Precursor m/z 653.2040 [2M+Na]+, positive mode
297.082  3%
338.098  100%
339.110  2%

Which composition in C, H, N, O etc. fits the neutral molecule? C15H16F3NO3
Instrument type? Bruker timsTOF Pro 2
Energy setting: 40 eV
Collision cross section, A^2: 251.7
